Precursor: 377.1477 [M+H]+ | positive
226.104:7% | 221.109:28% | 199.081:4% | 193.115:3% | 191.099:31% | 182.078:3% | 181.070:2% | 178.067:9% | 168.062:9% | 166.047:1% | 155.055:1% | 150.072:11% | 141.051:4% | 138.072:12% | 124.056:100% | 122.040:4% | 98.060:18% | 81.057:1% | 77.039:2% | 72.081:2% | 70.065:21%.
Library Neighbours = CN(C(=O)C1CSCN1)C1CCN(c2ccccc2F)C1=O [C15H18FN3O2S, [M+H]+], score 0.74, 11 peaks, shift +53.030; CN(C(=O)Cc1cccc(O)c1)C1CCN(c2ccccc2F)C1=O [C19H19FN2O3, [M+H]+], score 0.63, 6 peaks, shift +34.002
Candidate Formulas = C12H21ClF4N6O (+0.7 ppm), C20H19F3N2O2 (+1.5 ppm), C19H27ClF2OS (-9.3 ppm); 113 CHNOPSFCl formulas within 10 ppm
Formula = C20H19F3N2O2
Fragments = 221.109 C12H14FN2O+, 138.072 C8H9FN+, 124.056 C7H7FN+, 98.060 C5H8NO+, 70.065 C4H8N+
Diagnostic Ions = 70.065 = pyrrolinium (proline/pyrrolidine immonium)
Smiles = O=C1C(N2CCOC(c3ccc(F)c(F)c3)C2)CCN1c1ccccc1F
Instrument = Bruker timsTOF Pro 2
Collision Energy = 40 eV
Ccs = 190.0
